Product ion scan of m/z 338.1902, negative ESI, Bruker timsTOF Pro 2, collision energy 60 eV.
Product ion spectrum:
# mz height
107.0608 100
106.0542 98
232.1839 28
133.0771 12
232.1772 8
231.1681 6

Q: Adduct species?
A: [M-H]-
Q: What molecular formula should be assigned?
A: C17H29N3O2S
Q: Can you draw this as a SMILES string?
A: CCCS(=O)(=O)Nc1cccc(NC2CCN(C(C)C)CC2)c1
